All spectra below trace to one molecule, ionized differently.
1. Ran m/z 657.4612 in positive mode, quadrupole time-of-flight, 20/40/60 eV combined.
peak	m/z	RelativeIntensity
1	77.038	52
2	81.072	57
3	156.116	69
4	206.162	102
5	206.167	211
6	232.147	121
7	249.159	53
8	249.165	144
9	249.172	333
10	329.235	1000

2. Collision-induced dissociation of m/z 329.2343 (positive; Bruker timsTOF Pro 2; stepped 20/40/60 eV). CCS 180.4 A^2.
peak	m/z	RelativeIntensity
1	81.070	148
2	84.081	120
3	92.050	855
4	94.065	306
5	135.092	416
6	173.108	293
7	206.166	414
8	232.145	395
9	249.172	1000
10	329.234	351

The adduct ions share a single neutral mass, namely 328.2270 from 657.4612 as [2M+H]+; 328.2270 from 329.2343 as [M+H]+.
Formula	C19H28N4O
Fragments	from the [M+H]+ precursor, 249.172 C13H21N4O+, 232.145 C13H18N3O+, 206.166 C12H20N3+, 135.092 C8H11N2+, 92.050 C6H6N+
Smiles	CN(Cc1cccnc1)CC1CCN(C(=O)NC2C=CCCC2)C1
